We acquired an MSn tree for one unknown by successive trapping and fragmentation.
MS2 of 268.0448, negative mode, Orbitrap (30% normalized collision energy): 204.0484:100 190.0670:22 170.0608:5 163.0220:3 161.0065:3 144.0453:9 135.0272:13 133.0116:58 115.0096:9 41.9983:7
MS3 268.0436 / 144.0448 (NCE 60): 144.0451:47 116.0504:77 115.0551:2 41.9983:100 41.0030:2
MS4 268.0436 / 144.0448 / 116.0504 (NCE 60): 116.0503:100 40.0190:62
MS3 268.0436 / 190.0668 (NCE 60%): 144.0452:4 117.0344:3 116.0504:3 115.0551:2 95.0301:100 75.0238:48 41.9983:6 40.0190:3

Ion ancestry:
C12H11FNO3S-, minus C3H5FO2S gives C9H6NO-, minus CO gives C8H6N-
C12H11FNO3S-, minus CH2O2S gives C11H9FNO-
Question: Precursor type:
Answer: [M-H]-
Question: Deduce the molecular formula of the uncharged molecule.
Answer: C12H12FNO3S
Question: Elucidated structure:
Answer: O=C(O)C1CSC(Cc2ccccc2F)C(=O)N1
